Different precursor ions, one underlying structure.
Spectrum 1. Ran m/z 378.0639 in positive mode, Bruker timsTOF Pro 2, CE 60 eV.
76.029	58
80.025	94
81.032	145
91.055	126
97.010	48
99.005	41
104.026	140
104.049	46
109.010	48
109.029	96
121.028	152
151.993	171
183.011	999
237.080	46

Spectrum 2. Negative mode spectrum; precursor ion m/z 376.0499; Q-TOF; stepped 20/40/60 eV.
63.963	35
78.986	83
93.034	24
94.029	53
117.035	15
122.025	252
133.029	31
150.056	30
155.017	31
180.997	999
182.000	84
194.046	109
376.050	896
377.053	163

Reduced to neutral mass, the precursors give 377.0566 from 378.0639 as [M+H]+; 377.0572 from 376.0499 as [M-H]-.
1. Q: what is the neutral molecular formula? C17H15NO7S
2. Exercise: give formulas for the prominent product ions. from the [M-H]- precursor, 194.046 C9H8NO4-; 180.997 C8H5O3S-; 122.025 C6H4NO2-; 78.986 CH3O2S-; 63.963 O2S-
3. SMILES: CS(=O)(=O)c1ccccc1C(=O)Nc1cc2c(cc1C(=O)O)OCCO2
